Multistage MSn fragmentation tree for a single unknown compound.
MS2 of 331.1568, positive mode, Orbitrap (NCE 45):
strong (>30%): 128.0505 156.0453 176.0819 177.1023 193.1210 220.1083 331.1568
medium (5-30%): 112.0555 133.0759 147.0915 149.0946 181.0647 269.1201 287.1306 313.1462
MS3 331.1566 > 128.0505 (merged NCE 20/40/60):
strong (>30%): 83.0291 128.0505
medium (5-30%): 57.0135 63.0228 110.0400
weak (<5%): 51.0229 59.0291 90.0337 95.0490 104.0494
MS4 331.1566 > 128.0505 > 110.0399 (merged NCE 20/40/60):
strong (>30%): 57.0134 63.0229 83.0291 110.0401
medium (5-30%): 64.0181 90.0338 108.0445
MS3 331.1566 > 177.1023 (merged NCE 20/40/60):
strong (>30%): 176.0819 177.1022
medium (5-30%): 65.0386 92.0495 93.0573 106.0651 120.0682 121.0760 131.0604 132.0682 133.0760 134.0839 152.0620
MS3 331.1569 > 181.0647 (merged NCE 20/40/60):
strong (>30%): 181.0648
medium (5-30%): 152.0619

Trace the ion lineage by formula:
C17H20FN4O2+ -(C7H7FN2O)-> C10H13N2O+
Which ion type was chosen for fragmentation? [M+H]+
What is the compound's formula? C17H19FN4O2
Inferred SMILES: Cc1cc(F)cnc1C(=O)NCc1ccnc(N2CCOCC2)c1
